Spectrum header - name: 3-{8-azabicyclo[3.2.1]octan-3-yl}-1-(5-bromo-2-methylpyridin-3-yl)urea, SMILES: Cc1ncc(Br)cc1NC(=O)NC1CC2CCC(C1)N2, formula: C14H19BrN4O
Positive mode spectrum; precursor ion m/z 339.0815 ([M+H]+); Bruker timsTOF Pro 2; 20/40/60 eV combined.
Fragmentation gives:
strong (>30%): 339.0821 [C14H20BrN4O+] 322.0556 [C14H17BrN3O+] 212.9667 [C7H6BrN2O+] 110.0971 [C7H12N+]
medium (5-30%): 127.1237 [C7H15N2+] 229.9934 [C7H9BrN3O+] 93.0707 [C7H9+] 186.9872 [C6H8BrN2+] 91.0547 [C7H7+] 77.0395 [C6H5+] 108.0688 [C6H8N2+] 84.0816 [C5H10N+]
weak (<5%): 67.0553 [C5H7+] 134.0483 [C7H6N2O+] 153.1029 [C8H13N2O+] 256.0097 [C9H11BrN3O+]
CCS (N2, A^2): 177.1
